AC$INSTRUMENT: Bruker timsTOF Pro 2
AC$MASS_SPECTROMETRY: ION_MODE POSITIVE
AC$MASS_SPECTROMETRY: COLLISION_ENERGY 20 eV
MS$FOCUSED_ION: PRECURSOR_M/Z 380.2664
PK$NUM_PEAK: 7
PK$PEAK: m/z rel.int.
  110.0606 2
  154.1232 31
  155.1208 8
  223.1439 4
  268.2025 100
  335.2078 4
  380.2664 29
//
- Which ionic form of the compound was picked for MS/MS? [M+H]+
- Chemical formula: C19H33N5O3
- Main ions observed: 268.2025 C14H26N3O2+, 223.1439 C12H19N2O2+, 154.1232 C9H16NO+
- Structure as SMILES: CC(C)c1noc(C(NC2CCN(C(=O)N(C)C)CC2)C2CCOCC2)n1
- Name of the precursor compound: N,N-dimethyl-4-{[(oxan-4-yl)[3-(propan-2-yl)-1,2,4-oxadiazol-5-yl]methyl]amino}piperidine-1-carboxamide
